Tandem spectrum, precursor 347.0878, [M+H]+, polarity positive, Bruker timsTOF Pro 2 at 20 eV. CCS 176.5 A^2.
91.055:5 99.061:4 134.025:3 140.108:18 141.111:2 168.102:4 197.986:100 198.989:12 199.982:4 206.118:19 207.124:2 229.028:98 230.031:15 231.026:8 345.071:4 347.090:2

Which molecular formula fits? C14H16F2N2O4S. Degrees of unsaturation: 7. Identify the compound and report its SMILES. CN(C1CCC(F)(F)CC1)S(=O)(=O)c1ccc2[nH]c(=O)oc2c1.
